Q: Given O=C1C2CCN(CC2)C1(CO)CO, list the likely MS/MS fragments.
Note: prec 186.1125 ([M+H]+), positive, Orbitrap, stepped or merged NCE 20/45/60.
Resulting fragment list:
186.113:100[C9H16NO3+] 168.102:3[C9H14NO2+] 156.102:19[C8H14NO2+] 138.091:56[C8H12NO+] 128.071:10[C6H10NO2+] 120.081:4[C8H10N+] 110.096:3[C7H12N+] 110.060:4[C6H8NO+] 108.081:3[C7H10N+] 96.081:3[C6H10N+] 84.081:3[C5H10N+] 82.065:6[C5H8N+] 55.054:4[C4H7+]
